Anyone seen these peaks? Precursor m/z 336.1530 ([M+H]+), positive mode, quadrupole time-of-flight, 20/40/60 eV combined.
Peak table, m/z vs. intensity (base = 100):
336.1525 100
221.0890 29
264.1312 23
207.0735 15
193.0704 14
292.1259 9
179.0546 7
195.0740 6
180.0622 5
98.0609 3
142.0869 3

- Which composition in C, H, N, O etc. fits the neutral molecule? C17H19F2N3O2
- Report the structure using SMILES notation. Cc1cc(N2CCN(C(=O)C(C)O)CC2)c2ccc(F)c(F)c2n1
